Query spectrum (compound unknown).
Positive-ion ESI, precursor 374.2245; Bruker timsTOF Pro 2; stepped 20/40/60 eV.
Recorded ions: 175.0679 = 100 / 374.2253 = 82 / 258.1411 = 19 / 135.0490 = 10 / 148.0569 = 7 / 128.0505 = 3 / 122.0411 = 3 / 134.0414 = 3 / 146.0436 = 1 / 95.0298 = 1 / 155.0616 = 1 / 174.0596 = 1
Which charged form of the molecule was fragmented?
[M+H]+
How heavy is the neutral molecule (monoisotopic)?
373.2166
Fragment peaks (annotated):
258.1411 C15H17FN3+, 175.0679 C10H8FN2+
Propose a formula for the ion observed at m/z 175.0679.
C10H8FN2+
What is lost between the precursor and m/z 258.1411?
C6H12O2
What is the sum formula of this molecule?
C21H28FN3O2
Which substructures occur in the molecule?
tertiary amine; benzene ring; piperidine; pyrazole; aryl fluoride
Which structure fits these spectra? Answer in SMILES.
Fc1ccccc1-n1ccc(CN2CCC(OCC3CCCCO3)CC2)n1
